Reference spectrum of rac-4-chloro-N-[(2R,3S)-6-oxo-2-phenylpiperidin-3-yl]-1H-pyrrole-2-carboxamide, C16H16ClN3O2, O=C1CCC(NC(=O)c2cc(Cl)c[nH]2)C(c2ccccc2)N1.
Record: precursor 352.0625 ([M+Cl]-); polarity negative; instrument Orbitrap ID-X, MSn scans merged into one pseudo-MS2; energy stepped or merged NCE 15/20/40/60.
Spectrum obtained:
  41.9983 / 34
  99.9958 / 40
  124.9910 / 3
  143.0017 / 100
  183.0328 / 2
  316.0856 / 94
  352.0630 / 4
